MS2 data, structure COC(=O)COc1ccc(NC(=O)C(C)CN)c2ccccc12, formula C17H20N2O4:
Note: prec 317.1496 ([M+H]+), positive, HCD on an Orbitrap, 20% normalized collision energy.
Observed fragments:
# high (above 30% of base peak)
232.0968 [C13H14NO3+]
# mid (5-30%)
158.0601 [C10H8NO+], 172.0758 [C11H10NO+]
# low (below 5%)
159.0679 [C10H9NO+], 200.0707 [C12H10NO2+], 270.1128 [C16H16NO3+], 317.1499 [C17H21N2O4+]
